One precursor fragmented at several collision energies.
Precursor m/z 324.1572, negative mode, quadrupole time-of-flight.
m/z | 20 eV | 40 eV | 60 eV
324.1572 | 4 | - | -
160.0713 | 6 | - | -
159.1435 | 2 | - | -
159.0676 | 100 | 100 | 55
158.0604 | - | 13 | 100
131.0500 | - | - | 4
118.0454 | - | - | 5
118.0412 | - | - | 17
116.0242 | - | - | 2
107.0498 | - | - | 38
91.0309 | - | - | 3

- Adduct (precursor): [M-H]-
- Which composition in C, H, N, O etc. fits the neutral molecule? C16H19N7O
- Best-matching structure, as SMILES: c1(C)c(C(C)NC(=O)Nc2ccc(-n3cccn3)nc2)cnn1C
- What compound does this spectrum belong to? 3-[1-(1,5-dimethyl-1H-pyrazol-4-yl)ethyl]-1-[6-(1H-pyrazol-1-yl)pyridin-3-yl]urea
